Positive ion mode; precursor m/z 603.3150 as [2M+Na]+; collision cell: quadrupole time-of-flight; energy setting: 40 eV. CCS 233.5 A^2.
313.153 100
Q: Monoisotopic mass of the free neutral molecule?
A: 290.1630
Q: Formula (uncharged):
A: C16H22N2O3
